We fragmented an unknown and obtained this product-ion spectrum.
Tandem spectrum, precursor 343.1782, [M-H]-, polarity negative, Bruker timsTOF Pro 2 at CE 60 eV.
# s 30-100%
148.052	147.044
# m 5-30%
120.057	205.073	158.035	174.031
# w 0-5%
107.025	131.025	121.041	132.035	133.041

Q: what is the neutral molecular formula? C18H24N4O3
Putative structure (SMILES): O=C(CCC1CCCCC1)NCC(=O)Nc1ccc2[nH]c(=O)[nH]c2c1
